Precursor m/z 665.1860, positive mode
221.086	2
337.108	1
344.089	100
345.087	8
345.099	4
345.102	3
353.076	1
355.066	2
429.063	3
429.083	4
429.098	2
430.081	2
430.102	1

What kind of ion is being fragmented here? [2M+Na]+. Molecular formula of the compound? C14H15F4NO3. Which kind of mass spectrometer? Bruker timsTOF Pro 2. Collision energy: 20 eV. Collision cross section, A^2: 226.6.
